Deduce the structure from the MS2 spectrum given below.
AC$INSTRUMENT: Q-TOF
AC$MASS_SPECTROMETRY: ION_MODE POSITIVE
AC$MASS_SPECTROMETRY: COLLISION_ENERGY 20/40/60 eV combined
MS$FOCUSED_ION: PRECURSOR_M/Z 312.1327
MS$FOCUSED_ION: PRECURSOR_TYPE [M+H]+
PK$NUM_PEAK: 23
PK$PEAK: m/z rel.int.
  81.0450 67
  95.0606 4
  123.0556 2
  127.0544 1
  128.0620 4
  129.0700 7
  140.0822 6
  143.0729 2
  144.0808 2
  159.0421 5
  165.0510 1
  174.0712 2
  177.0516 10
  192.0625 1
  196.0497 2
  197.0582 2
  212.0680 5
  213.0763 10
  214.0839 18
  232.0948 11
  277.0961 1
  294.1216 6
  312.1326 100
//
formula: C15H16F3N3O
groups: alcohol; tertiary amine; benzene ring; pyrrolidine; pyrazole; trifluoromethyl
smiles: OC1CC(c2cccc(C(F)(F)F)c2)N(Cc2cc[nH]n2)C1
